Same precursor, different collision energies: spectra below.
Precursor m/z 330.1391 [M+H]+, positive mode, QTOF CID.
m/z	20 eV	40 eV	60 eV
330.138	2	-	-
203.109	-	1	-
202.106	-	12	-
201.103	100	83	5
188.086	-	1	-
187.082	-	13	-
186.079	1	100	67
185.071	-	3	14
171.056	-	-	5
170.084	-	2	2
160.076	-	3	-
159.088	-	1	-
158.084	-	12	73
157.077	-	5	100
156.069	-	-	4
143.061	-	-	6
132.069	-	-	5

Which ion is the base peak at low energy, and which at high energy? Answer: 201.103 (C12H13N2O+) and 157.077 (C10H9N2+), respectively.
- What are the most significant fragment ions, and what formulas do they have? 201.103 C12H13N2O+, 185.071 C11H9N2O+, 158.084 C10H10N2+, 157.077 C10H9N2+
- Elemental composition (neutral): C16H19N5OS
- Report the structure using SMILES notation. CCc1nsc(NC(c2cccc(OC)c2)c2nccn2C)n1
